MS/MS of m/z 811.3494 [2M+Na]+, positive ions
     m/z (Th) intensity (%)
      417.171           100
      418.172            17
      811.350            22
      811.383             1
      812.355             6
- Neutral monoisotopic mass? 394.1805
- Which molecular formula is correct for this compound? C22H23FN4O2
- Instrument: Bruker timsTOF Pro 2
- Energy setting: 20 eV
- Collision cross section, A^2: 288.8
